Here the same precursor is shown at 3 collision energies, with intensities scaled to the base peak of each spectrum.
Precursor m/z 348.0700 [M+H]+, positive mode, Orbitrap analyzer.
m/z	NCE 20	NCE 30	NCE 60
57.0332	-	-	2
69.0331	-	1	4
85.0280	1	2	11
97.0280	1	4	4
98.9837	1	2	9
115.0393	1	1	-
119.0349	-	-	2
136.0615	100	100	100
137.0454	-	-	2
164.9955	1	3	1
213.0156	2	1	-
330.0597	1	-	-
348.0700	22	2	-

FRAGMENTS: 136.0615 C5H6N5+; 85.0280 C4H5O2+
FORMULA: C10H14N5O7P
NP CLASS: Carbohydrates / Nucleosides / Purine nucleos(t)ides
SMILES: Nc1ncnc2c1ncn2C1OC(CO)C(OP(=O)(O)O)C1O
NAME: 3'-Adenylic acid
REPORTED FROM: Homo sapiens, Escherichia coli
